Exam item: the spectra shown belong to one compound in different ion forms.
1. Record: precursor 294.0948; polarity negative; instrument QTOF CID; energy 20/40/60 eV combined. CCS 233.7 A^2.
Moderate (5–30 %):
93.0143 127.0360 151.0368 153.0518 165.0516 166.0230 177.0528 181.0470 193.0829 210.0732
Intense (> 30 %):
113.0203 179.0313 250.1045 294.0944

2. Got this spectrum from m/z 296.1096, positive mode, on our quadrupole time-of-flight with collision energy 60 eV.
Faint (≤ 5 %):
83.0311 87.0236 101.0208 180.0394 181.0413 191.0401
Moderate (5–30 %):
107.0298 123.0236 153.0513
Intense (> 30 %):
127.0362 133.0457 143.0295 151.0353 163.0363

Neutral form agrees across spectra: 295.1021 from 294.0948 as [M-H]-; 295.1023 from 296.1096 as [M+H]+.
Question: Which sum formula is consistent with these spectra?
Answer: C15H15F2NO3
Question: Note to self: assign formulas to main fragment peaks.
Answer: from the [M+H]+ precursor, 163.0363 C10H5F2+; 153.0513 C9H7F2+; 151.0353 C9H5F2+; 143.0295 C10H4F+; 127.0362 C7H5F2+
Question: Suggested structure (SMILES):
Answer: O=C(O)CN(C(=O)C1CC1c1ccc(F)c(F)c1)C1CC1
Question: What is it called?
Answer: 2-{N-cyclopropyl-1-[2-(3,4-difluorophenyl)cyclopropyl]formamido}acetic acid
